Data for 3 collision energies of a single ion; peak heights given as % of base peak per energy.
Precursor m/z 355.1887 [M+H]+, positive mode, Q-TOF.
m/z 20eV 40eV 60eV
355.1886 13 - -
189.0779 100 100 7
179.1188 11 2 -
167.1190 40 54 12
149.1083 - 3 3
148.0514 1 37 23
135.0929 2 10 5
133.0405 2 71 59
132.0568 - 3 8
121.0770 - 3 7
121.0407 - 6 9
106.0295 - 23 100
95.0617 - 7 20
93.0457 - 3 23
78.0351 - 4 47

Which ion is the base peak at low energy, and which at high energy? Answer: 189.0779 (C9H9N4O+) and 106.0295 (C6H4NO+), respectively.
- Peak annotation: 189.0779 C9H9N4O+; 179.1188 C10H15N2O+; 167.1190 C9H15N2O+; 148.0514 C7H6N3O+; 133.0405 C7H5N2O+; 106.0295 C6H4NO+; 95.0617 C5H7N2+; 93.0457 C5H5N2+
- Formula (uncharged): C18H22N6O2
- Propose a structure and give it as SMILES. Cc1noc(-c2cccnc2NCC2CCCOC2c2cnn(C)c2)n1
- Identify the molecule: 3-(3-methyl-1,2,4-oxadiazol-5-yl)-N-{[(2R,3S)-2-(1-methyl-1H-pyrazol-4-yl)oxan-3-yl]methyl}pyridin-2-amine
